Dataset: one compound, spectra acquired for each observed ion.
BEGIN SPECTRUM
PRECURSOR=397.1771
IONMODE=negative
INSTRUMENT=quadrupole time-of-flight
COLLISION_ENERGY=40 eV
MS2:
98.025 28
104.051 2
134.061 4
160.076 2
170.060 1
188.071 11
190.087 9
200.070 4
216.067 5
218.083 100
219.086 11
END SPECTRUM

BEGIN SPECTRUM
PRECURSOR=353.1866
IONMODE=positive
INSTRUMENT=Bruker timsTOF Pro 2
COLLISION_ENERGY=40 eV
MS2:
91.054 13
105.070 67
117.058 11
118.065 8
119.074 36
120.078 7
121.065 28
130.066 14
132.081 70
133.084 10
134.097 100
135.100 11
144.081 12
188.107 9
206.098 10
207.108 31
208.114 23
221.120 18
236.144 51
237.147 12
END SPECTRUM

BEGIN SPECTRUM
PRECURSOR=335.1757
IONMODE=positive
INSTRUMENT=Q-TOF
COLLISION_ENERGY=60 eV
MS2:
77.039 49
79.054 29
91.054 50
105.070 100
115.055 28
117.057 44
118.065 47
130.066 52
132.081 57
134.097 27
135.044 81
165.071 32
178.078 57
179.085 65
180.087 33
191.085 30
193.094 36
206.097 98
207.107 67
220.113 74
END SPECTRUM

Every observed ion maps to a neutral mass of 352.1789 from 397.1771 as [M+HCOO]-; 352.1793 from 353.1866 as [M+H]+; 352.1790 from 335.1757 as [M+H-H2O]+.
Question: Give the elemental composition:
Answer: C21H24N2O3
Question: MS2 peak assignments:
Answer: from the [M+H-H2O]+ precursor, 132.081 C9H10N+, 130.066 C9H8N+, 105.070 C8H9+, 91.054 C7H7+, 77.039 C6H5+
Question: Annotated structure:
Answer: N1(c2ccccc2CC)CC(C(=O)NCc2cccc(CO)c2)CC1=O
